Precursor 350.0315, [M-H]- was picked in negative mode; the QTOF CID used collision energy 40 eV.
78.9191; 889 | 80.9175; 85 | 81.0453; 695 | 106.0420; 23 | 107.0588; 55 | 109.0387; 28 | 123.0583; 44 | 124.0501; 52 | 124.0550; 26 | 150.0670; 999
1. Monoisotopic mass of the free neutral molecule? 351.0383
2. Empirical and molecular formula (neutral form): C15H15BrFN3O
3. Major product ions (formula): 150.0670 C7H8N3O-; 124.0501 C5H6N3O-; 81.0453 C4H5N2-; 78.9191 Br-
4. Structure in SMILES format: Cc1cc(C(=O)NC2CC(c3ccc(F)c(Br)c3)C2)[nH]n1
